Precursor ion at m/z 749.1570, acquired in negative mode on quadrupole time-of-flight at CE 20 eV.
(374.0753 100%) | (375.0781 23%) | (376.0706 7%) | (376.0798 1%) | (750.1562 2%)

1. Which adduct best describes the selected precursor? [2M-H]-
2. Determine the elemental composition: C16H17N5O2S2
3. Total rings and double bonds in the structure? 11
